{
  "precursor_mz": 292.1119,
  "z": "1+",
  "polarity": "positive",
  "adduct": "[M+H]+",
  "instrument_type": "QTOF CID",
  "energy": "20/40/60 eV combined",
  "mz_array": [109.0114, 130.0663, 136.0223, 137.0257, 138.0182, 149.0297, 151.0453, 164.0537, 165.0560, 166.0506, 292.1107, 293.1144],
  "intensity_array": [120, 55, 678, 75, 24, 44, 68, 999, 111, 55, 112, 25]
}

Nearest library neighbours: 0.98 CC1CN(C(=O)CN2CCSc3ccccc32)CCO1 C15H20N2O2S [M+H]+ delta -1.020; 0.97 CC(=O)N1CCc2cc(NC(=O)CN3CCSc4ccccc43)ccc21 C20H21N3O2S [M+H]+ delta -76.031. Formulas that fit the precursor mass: C14H17N3O2S (+1.6 ppm), C19H14FNO (-4.5 ppm), C15H18NO3P (+7.5 ppm), C14H14FN3O3 (+9.3 ppm), C8H17ClF3N5O (-9.4 ppm); 36 CHNOPSFCl formulas within 10 ppm. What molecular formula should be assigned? C14H17N3O2S. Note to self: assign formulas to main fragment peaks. 164.0537 C9H10NS+, 151.0453 C8H9NS+, 136.0223 C7H6NS+, 130.0663 C9H8N+, 109.0114 C6H5S+. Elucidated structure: O=C1CN(C(=O)CN2CCSc3ccccc32)CCN1.
